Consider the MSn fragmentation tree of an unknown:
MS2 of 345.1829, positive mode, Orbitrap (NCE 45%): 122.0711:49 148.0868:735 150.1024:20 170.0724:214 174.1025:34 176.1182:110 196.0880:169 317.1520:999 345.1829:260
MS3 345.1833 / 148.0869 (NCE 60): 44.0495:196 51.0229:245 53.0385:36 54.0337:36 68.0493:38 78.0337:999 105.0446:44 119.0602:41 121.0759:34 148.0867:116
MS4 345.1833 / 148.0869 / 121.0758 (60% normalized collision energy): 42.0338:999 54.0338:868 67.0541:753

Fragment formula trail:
C17H22FN6O+, minus C9H12FN3O gives C8H10N3+, minus CHN gives C7H9N2+
Question: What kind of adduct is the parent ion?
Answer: [M+H]+
Question: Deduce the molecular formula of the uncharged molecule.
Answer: C17H21FN6O
Question: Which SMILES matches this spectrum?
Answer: Cc1nc(N2CCN(c3cc(C4CCC4)ncn3)CC2)[nH]c(=O)c1F
